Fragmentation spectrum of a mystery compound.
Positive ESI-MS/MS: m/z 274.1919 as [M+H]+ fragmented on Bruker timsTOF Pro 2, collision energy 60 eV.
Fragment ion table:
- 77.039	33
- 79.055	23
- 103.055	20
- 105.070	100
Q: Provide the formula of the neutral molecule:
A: C16H23N3O
Q: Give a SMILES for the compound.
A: CCN(Cc1nnc(C(C)C)o1)Cc1ccccc1C
Q: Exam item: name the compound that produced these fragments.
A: ethyl[(2-methylphenyl)methyl]{[5-(propan-2-yl)-1,3,4-oxadiazol-2-yl]methyl}amine
